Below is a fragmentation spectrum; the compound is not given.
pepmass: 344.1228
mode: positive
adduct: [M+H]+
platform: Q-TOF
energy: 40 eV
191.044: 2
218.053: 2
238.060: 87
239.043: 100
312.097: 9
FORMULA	C15H16F3N3O3
SMILES	COCC(CO)NC(=O)c1ccn(-c2cccc(C(F)(F)F)c2)n1
